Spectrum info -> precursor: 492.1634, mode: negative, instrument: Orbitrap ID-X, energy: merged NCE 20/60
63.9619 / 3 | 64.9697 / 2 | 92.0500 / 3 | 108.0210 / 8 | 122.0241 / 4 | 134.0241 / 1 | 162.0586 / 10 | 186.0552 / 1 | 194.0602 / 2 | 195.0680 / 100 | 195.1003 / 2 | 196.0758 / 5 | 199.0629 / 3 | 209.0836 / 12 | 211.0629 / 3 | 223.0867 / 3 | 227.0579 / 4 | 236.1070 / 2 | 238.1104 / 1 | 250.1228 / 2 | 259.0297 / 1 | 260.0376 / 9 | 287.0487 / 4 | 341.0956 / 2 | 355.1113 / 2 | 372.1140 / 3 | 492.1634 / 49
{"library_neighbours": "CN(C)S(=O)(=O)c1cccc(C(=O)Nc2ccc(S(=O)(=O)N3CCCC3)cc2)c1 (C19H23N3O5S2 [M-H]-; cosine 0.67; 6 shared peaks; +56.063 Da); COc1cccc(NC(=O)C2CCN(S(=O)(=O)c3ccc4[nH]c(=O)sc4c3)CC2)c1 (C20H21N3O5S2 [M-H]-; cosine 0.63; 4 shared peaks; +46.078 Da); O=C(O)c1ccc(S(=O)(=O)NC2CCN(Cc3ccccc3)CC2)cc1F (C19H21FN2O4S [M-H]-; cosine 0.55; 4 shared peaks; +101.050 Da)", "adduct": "[M-H]-", "neutral_mass": "493.1705", "formula": "C23H31N3O5S2", "smiles": "CCN(CC)S(=O)(=O)c1ccc(NC(=O)c2cccc(S(=O)(=O)N3CCC(C)CC3)c2)cc1"}
